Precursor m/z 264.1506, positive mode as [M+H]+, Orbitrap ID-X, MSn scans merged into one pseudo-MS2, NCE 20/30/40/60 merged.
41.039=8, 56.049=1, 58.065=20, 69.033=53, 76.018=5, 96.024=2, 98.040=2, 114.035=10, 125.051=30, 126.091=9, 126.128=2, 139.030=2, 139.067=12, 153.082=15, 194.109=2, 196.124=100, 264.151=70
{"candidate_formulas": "C14H18FN3O (-0.3 ppm), C16H22ClN (-2.9 ppm), C17H17N3 (+4.1 ppm), C11H19F2N3O2 (-4.6 ppm); 5 CHNOPSFCl formulas within 5 ppm", "formula": "C14H18FN3O", "fragments": "196.124 C10H15FN3+, 153.082 C8H10FN2+, 139.067 C7H8FN2+, 126.091 C7H12NO+, 125.051 C6H6FN2+, 69.033 C4H5O+, 58.065 C3H8N+, 41.039 C3H5+", "smiles": "c1(F)cccc(N2CCCN(C(=O)C3CC3)CC2)n1", "name": "1-cyclopropanecarbonyl-4-(6-fluoropyridin-2-yl)-1,4-diazepane"}
